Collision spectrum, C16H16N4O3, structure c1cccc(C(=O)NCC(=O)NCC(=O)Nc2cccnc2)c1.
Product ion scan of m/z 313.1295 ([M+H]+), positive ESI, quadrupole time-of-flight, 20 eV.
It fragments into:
m/z 95.061 0.26 | 105.034 0.37 | 134.060 0.19 | 152.082 1.00 | 162.056 0.47 | 219.077 0.04 | 295.119 0.03 | 313.130 0.36.
Ion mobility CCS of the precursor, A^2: 174.3
